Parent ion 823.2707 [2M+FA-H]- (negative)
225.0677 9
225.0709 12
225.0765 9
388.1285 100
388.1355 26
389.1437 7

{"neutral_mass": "389.1376", "formula": "C22H19N3O4", "fragments": "388.1285 C22H18N3O4-, 225.0677 C13H9N2O2-", "smiles": "O=C(Nc1cccc2ncccc12)C1CC(=O)N(c2ccc3c(c2)OCCO3)C1", "instrument": "Bruker timsTOF Pro 2", "collision_energy": "20/40/60 eV combined"}
